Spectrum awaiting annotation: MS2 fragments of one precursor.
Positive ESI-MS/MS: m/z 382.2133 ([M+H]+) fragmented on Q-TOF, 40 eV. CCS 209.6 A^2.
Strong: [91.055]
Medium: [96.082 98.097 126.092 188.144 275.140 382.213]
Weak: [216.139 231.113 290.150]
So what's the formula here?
C22H27N3O3
Substructure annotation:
amide, tertiary amine, benzene ring, piperidine
Give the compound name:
1-benzyl-N-[4-(carbamoylmethoxy)phenyl]-4-methylpiperidine-4-carboxamide
Candidate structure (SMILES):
CC1(C(=O)Nc2ccc(OCC(N)=O)cc2)CCN(Cc2ccccc2)CC1
